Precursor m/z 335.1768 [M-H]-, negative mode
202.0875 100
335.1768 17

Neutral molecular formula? C21H24N2O2. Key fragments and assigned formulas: 202.0875 C12H12NO2-. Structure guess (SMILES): Cc1ccc(NC(=O)C2CC(=O)N(c3ccc(C)cc3C)C2)c(C)c1. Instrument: Orbitrap ID-X. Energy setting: NCE 20%.
